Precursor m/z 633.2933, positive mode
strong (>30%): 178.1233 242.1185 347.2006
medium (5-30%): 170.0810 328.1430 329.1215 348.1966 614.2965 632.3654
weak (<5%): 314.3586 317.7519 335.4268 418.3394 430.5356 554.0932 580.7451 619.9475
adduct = [2M+H]+
formula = C17H20N2O4
fragments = 242.1185 C15H16NO2+
groups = carboxylic acid; amide; benzene ring
smiles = O=C(O)CNC(=O)c1ccc(NC(=O)CC2=CCCCC2)cc1
name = 2-({4-[2-(cyclohex-1-en-1-yl)acetamido]phenyl}formamido)acetic acid
instrument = Bruker timsTOF Pro 2
collision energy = 40 eV
ccs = 248.9
